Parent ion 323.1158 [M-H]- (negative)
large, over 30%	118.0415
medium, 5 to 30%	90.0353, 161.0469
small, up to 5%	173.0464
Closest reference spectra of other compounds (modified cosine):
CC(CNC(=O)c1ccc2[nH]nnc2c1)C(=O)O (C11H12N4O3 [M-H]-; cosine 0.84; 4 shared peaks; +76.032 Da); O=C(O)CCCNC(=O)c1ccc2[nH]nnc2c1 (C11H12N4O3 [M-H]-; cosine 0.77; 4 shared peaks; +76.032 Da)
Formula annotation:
C17H16N4O3
Anyone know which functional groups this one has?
carboxylic acid, amide, benzene ring
Resolved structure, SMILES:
c12cc(C(=O)NCC(Cc3ccccc3)C(=O)O)ccc1[nH]nn2
Which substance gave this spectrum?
3-[(1H-1,2,3-benzotriazol-5-yl)formamido]-2-benzylpropanoic acid
Which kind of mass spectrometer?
Bruker timsTOF Pro 2
Collision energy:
40 eV
CCS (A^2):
182.2
